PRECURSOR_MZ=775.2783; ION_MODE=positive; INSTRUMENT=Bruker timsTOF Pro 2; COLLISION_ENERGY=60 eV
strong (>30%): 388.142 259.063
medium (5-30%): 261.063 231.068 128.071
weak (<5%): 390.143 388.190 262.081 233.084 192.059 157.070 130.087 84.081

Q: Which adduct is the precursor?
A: [2M+H]+
Q: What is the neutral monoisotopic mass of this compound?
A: 387.1350
Q: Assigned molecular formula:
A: C20H22ClN3O3
Q: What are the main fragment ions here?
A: 388.142 C20H23ClN3O3+; 259.063 C14H12ClN2O+; 231.068 C13H12ClN2+
Q: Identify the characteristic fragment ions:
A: 84.081 = tetrahydropyridinium (piperidine type)
Q: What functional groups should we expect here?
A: carboxylic acid; amide; benzene ring; piperidine; pyrazole; aryl chloride
Q: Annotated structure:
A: c1(Cl)cc(-n2ncc(C(=O)N3CCC(C(=O)O)CC3)c2C2CC2)ccc1C
